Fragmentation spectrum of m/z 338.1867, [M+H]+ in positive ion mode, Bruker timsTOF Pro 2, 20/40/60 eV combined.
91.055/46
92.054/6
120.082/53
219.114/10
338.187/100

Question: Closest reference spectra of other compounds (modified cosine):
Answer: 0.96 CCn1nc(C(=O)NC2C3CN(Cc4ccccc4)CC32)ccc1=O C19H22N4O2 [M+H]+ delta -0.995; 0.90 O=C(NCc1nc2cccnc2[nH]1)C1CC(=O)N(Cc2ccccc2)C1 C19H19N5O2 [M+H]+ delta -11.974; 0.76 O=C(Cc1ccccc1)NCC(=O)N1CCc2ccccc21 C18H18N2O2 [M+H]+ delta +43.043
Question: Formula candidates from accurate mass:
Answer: C12H25ClFN7O (+0.3 ppm), C20H23N3O2 (+1.2 ppm), C10H24FN9OS (-4.2 ppm), C12H28ClN7S (-6.3 ppm), C17H27N3O2S (-8.8 ppm); 30 CHNOPSFCl formulas within 10 ppm
Question: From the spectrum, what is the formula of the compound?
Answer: C20H23N3O2
Question: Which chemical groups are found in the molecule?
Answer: amide; lactam; benzene ring; pyridine
Question: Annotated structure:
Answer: Cc1cccc(CCNC(=O)C2CC(=O)N(Cc3ccccc3)C2)n1
Question: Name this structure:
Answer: 1-benzyl-N-[2-(6-methylpyridin-2-yl)ethyl]-5-oxopyrrolidine-3-carboxamide
